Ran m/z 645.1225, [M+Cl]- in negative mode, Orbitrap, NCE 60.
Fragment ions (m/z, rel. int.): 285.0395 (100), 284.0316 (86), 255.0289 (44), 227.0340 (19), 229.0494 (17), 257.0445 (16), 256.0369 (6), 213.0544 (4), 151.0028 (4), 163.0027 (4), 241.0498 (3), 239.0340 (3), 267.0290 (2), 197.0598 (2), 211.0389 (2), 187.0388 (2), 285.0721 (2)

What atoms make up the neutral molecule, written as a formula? C27H30O16
Which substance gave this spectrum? Kaempferol 3-O-gentiobioside
Enter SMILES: O=c1c(OC2OC(COC3OC(CO)C(O)C(O)C3O)C(O)C(O)C2O)c(-c2ccc(O)cc2)oc2cc(O)cc(O)c12
